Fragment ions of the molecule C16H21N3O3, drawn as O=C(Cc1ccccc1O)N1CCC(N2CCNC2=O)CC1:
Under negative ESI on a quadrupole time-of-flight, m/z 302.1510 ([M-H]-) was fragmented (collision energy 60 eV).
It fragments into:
# Product m/z;RA
133.030;100
77.041;38
105.035;6
CCS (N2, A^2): 170.4
